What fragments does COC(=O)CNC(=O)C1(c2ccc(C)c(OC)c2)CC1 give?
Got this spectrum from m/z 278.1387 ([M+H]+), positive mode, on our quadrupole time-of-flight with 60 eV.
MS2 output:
77.0388 29 C6H5+
91.0546 53 C7H7+
103.0543 100 C8H7+
105.0701 48 C8H9+
115.0545 49 C9H7+
116.0620 26 C9H8+
117.0698 33 C9H9+
128.0624 37 C10H8+
129.0695 30 C10H9+
131.0495 98 C9H7O+
145.0648 31 C10H9O+
146.0725 44 C10H10O+
